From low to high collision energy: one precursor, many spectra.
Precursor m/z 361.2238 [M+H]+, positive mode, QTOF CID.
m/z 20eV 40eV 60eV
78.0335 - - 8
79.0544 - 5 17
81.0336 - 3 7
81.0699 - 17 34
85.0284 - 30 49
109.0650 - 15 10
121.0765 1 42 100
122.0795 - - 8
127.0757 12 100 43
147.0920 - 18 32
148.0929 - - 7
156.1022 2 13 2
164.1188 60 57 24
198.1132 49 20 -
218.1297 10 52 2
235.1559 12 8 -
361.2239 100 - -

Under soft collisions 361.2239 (C19H29N4O3+) leads; under hard collisions 121.0765 (C7H9N2+) leads.
Fragments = 235.1559 C12H19N4O+; 218.1297 C12H16N3O+; 198.1132 C10H16NO3+; 164.1188 C9H14N3+; 156.1022 C8H14NO2+; 147.0920 C9H11N2+; 127.0757 C7H11O2+; 121.0765 C7H9N2+
Formula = C19H28N4O3
Smiles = O=C(CCC1CCCO1)NCCC(=O)N1CCN(c2ccccn2)CC1
